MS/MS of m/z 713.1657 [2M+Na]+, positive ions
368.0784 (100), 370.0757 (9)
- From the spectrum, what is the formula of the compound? C17H16ClN3O3
- Instrument: Bruker timsTOF Pro 2
- Energy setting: 20 eV
- Collision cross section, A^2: 245.4
